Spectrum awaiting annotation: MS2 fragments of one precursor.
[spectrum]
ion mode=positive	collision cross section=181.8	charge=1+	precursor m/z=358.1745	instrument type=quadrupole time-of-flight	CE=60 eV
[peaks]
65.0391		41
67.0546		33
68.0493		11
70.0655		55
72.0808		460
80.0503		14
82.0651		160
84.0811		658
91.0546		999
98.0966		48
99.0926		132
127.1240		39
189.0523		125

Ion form [M+H]+; neutral M computed as 358.1745 - 1.0073 = 357.1672.
Candidates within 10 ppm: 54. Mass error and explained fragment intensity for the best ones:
C17H22F3N3O2 +2.3 ppm, 100%
C15H19N9O2 +2.9 ppm, 100%
C19H23N3O4 -4.6 ppm, 100%
C14H23N5O6 +6.7 ppm, 100%
No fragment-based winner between C17H22F3N3O2 and C15H19N9O2; C17H22F3N3O2 is assigned (+2.3 ppm, RDBE 7).
What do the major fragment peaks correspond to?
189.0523 C9H8F3O+, loss of C8H15N3O
99.0926 C5H11N2+, loss of C12H12F3NO2
98.0966 C6H12N+, loss of C11H11F3N2O2
91.0546 C7H7+, loss of C10H16F3N3O2; benzyl/tropylium
84.0811 C5H10N+, loss of C12H13F3N2O2; tetrahydropyridinium (piperidine type)
82.0651 C5H8N+, loss of C12H15F3N2O2
72.0808 C4H10N+, loss of C13H13F3N2O2
70.0655 C4H8N+, loss of C13H15F3N2O2
65.0391 C5H5+, loss of C12H18F3N3O2
Product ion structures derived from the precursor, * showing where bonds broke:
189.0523 *Cc1ccccc1OCC(F)(F)F
98.0966 *CN1CCC(*)CC1
91.0546 *Cc1ccccc1*
84.0811 *C1CCN(*)CC1
Name: N-{[2-(2,2,2-trifluoroethoxy)phenyl]methyl}-1,4-diazabicyclo[3.2.2]nonane-4-carboxamide; Formula: C17H22F3N3O2; SMILES: N1(C(=O)NCc2ccccc2OCC(F)(F)F)CCN2CCC1CC2
